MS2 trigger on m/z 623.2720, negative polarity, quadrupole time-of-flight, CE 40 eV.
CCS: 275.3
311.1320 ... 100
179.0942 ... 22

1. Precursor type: [2M-H]-
2. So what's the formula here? C14H18F2N4O2
3. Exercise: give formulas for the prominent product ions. 311.1320 C14H17F2N4O2-, 179.0942 C8H11N4O-
4. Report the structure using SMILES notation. Nc1nc(O)cc(C2CCN(C(=O)CC3CC(F)(F)C3)C2)n1
